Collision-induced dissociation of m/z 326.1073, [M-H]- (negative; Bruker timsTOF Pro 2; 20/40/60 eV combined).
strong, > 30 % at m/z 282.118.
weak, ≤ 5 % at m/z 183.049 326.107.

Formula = C15H21NO5S
Fragments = 282.118 C14H20NO3S-, 183.049 C9H11O2S-
Neutral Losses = CO2 (carbon dioxide) to 282.118
Smiles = Cc1cc(C)c(S(=O)(=O)N2CCOCC2CC(=O)O)c(C)c1
Name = 2-[4-(2,4,6-trimethylbenzenesulfonyl)morpholin-3-yl]acetic acid
